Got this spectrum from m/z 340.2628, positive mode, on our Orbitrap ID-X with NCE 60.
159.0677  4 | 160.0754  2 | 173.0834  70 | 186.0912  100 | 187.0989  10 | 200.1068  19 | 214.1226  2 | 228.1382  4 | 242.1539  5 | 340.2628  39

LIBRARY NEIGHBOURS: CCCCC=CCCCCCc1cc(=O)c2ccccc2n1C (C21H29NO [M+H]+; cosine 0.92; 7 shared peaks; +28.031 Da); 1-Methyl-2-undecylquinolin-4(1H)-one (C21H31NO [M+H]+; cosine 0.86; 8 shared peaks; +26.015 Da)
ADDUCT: [M+H]+
CANDIDATE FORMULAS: C13H31F2N7O (-0.9 ppm), C18H33F4N (+1.8 ppm), C23H33NO (-2.0 ppm), C16H30FN7 (+2.5 ppm), C15H35ClFN5 (-2.9 ppm)
FORMULA: C23H33NO
FRAGMENTS: 242.1539 C16H20NO+; 228.1382 C15H18NO+; 200.1068 C13H14NO+; 187.0989 C12H13NO+; 186.0912 C12H12NO+; 173.0834 C11H11NO+; 159.0677 C10H9NO+
CLASS: Quinolines and derivatives
SMILES: c1(=O)cc(CCCCCCCC=CCCCC)n(C)c2ccccc12
NAME: Evocarpine
MAIN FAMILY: Rutaceae
